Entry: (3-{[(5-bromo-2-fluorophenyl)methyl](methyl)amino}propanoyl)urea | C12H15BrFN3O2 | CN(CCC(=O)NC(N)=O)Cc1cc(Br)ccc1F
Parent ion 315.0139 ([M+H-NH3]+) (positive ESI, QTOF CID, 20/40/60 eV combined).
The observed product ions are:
107.0291 253 (C7H4F+)
108.0372 536 (C7H5F+)
186.9563 999 (C7H5BrF+)
229.9980 493 (C9H10BrFN+)
315.0152 161 (C12H13BrFN2O2+)
Ion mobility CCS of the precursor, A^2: 158.1
